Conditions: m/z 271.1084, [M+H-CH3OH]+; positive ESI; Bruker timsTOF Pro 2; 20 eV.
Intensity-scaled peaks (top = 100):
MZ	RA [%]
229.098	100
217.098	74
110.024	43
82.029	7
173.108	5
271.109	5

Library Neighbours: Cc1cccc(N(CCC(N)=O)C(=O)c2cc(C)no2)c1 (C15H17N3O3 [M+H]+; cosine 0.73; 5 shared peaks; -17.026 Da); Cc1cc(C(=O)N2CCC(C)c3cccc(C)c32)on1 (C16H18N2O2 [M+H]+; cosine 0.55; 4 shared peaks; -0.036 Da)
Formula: C16H18N2O4
Fragments: 229.098 C13H13N2O2+, 217.098 C12H13N2O2+, 110.024 C5H4NO2+
Smiles: COC(=O)CCN(C(=O)c1cc(C)no1)c1ccccc1C
